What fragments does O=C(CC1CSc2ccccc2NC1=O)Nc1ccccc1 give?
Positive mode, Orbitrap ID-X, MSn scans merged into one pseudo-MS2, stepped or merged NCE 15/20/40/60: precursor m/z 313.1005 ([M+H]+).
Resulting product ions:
intense (> 30 %): 192.048 [C10H10NOS+] / 220.043 [C11H10NO2S+]
moderate (5–30 %): 41.039 [C3H5+] / 55.018 [C3H3O+] / 80.049 / 109.011 [C6H5S+] / 117.057 [C8H7N+] / 124.021 [C6H6NS+] / 130.065 [C9H8N+] / 131.073 [C9H9N+] / 136.021 [C7H6NS+] / 150.037 [C8H8NS+] / 164.016 [C8H6NOS+] / 164.053 [C9H10NS+] / 174.037 [C10H8NS+]
faint (≤ 5 %): 53.039 [C4H5+] / 67.018 [C4H3O+] / 149.029 [C8H7NS+] / 152.016 [C7H6NOS+] / 202.032 [C11H8NOS+]
